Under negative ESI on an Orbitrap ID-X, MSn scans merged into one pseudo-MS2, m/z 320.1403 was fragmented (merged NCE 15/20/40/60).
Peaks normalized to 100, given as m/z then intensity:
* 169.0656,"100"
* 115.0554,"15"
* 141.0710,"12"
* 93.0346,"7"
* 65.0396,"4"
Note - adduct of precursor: [M-H]-
Molecular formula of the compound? C19H19N3O2
Enter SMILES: Cc1cc(C(=O)NCCOc2ccccc2-c2ccccc2)n[nH]1
